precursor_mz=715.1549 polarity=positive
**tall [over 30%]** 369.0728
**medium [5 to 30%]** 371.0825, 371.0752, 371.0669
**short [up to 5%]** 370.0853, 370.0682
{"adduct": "[2M+Na]+", "formula": "C16H15ClN4O3", "instrument": "Bruker timsTOF Pro 2", "collision_energy": "20 eV", "ccs": "263.2"}
